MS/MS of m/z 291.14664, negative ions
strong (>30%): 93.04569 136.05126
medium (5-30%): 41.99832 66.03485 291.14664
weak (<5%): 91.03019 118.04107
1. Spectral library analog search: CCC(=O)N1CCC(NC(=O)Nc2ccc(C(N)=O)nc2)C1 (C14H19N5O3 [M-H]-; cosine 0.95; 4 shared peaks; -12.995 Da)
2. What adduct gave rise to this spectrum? [M-H]-
3. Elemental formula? C14H20N4O3
4. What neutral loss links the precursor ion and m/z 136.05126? C8H13NO2
5. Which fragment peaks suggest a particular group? 41.99832 = cyanate
6. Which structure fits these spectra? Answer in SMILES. C1CC(NC(=O)Nc2ccc(C(N)=O)nc2)CC(C)(C)O1
7. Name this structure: 5-{[(2,2-dimethyloxan-4-yl)carbamoyl]amino}pyridine-2-carboxamide
8. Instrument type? Orbitrap ID-X, MSn scans merged into one pseudo-MS2
9. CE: stepped or merged NCE 20/30/40/60
